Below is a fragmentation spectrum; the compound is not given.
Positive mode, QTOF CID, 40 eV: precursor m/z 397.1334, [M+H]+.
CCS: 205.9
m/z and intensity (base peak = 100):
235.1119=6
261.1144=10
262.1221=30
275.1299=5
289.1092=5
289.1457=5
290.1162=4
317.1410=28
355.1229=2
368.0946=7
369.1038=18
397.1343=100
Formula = C20H20N4O3S
Groups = lactam, aniline nitrogen, benzene ring, pyrimidine
Smiles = CS(=O)(=O)c1ccc2ncnc(Nc3ccc4c(c3)CCC(=O)N4CC)c2c1
Name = 1-ethyl-6-[(6-methanesulfonylquinazolin-4-yl)amino]-1,2,3,4-tetrahydroquinolin-2-one
